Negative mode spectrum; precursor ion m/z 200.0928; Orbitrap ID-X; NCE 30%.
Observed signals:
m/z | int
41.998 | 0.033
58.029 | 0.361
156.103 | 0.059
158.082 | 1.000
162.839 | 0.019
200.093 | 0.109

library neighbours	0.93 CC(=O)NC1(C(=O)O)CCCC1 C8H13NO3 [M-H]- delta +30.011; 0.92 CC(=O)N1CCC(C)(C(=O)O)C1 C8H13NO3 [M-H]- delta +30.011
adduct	[M-H]-
formula	C9H15NO4
precursor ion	C9H14NO4-
fragments	158.082 C7H12NO3-, 156.103 C8H14NO2-, 58.029 C2H4NO-
diagnostic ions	41.998 = cyanate
smiles	C1(C(NC(C)=O)C(=O)O)CCOCC1
